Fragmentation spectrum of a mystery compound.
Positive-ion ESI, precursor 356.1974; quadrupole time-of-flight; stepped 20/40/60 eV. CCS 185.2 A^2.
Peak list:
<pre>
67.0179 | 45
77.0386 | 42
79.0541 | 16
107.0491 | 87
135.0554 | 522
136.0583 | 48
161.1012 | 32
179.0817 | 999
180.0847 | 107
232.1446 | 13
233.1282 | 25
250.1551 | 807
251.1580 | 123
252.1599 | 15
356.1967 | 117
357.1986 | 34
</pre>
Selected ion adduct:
[M+H]+
What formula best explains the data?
C20H25N3O3
Report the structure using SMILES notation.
CC1Cc2c(C(=O)N3Cc4ccccc4OC(C)(C)C3)n[nH]c2C(C)O1
